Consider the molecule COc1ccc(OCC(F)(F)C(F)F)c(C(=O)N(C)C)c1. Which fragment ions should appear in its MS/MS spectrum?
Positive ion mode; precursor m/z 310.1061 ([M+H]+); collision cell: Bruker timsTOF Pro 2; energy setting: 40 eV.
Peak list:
```text
mz=72.045 int=4 C3H6NO+
mz=77.039 int=3
mz=79.019 int=3
mz=94.042 int=2
mz=107.013 int=11
mz=122.037 int=21 C7H6O2+
mz=135.008 int=7
mz=141.035 int=22
mz=150.032 int=100
mz=169.030 int=7
mz=194.082 int=3 C10H12NO3+
mz=195.045 int=3 C10H8FO3+
mz=225.037 int=3 C11H7F2O3+
mz=265.049 int=56 C11H9F4O3+
```
